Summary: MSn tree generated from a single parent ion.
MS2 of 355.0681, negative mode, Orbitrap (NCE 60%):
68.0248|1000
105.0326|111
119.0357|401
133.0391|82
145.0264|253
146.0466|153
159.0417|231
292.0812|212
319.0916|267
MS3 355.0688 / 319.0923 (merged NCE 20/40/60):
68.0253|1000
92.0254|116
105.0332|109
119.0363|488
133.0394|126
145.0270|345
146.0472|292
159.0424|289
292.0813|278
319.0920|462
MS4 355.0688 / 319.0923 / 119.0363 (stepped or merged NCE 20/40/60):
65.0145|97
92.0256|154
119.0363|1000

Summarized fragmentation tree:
C14H11ClF3N6-, minus ClH gives C14H10F3N6-
1. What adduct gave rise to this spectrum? [M+Cl]-
2. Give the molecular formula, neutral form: C14H11F3N6
3. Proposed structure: FC(F)(F)c1cccc(CNc2cc(-n3cncn3)ncn2)c1
